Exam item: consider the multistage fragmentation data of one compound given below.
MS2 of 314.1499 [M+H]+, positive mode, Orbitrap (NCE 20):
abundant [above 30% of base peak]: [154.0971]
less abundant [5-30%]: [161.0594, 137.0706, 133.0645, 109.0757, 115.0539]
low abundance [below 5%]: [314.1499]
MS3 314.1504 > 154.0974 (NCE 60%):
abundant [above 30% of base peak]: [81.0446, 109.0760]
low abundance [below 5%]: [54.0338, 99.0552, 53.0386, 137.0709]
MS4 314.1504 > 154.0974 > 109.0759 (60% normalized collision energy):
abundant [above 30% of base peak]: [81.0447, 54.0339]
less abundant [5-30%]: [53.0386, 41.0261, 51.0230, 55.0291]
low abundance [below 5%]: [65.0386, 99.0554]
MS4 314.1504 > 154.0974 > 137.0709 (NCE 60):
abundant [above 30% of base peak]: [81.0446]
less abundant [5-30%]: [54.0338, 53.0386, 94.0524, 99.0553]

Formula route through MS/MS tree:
C17H20N3O3+ -(C10H8O2)-> C7H12N3O+ -(CH3NO)-> C6H9N2+
C17H20N3O3+ -(C10H8O2)-> C7H12N3O+ -(H3N)-> C7H9N2O+
1. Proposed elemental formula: C17H19N3O3
2. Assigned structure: CCn1ccc(CC(=O)NC2CC(C(=O)O)c3ccccc32)n1
